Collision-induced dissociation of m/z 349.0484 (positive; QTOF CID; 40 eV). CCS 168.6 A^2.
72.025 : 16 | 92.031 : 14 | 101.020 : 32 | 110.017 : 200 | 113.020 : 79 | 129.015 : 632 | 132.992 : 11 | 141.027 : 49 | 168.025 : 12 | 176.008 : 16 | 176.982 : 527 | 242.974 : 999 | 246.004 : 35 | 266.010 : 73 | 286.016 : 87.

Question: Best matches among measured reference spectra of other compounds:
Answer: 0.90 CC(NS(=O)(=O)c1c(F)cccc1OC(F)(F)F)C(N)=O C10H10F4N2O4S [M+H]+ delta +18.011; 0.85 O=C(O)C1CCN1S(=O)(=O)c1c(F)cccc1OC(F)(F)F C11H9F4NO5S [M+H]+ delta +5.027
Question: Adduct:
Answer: [M+NH4]+
Question: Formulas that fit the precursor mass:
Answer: C10H9F4NO5S (+2.5 ppm), C16H5N5O2S (-5.5 ppm), C19H9NOS2 (+6.1 ppm); 91 CHNOPSFCl formulas within 10 ppm
Question: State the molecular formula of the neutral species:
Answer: C10H9F4NO5S
Question: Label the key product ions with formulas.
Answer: 286.016 C9H8F4NO3S+, 242.974 C7H3F4O3S+, 110.017 C6H3FO+
Question: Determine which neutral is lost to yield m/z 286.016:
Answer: CH5NO2
Question: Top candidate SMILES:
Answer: CC(NS(=O)(=O)c1c(F)cccc1OC(F)(F)F)C(=O)O
Question: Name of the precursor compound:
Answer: 2-[2-fluoro-6-(trifluoromethoxy)benzenesulfonamido]propanoic acid
